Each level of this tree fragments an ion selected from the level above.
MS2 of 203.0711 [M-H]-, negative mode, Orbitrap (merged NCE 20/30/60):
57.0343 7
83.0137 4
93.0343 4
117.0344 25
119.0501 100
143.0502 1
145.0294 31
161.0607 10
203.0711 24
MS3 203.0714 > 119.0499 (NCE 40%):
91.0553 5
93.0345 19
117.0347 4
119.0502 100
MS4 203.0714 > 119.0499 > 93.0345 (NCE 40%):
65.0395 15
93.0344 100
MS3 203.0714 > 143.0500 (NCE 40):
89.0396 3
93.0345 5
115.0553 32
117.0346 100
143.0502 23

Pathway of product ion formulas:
C12H11O3- -(C4H4O2)-> C8H7O- -(C2H2)-> C6H5O-
C12H11O3- -(C2H4O2)-> C10H7O-
Question: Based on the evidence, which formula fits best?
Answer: C12H12O3
Question: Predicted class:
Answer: Benzenoids > Benzene and substituted derivatives > Styrenes
Question: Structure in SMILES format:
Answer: CC(=O)C=C(O)C=Cc1ccc(O)cc1
